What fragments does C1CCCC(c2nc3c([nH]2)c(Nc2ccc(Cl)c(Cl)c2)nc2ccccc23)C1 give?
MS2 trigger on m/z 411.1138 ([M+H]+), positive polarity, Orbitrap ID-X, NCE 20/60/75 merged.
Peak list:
# Major (over 30%)
293.0595 [C16H10ClN4+] 411.1143 [C22H21Cl2N4+]
# Moderate (5 to 30%)
55.0540 [C4H7+] 114.0335 117.0570 132.0441 141.0444 159.0550 182.0710 [C11H8N3+] 186.0660 195.0790 [C12H9N3+] 258.0900 [C16H10N4+] 267.0559 321.0903 [C18H14ClN4+] 329.0358 [C16H11Cl2N4+] 342.0438 [C17H12Cl2N4+] 367.0517 [C19H13Cl2N4+] 375.1379 [C22H20ClN4+]
# Minor (up to 5%)
168.0554 [C10H6N3+] 222.1029 [C14H12N3+]
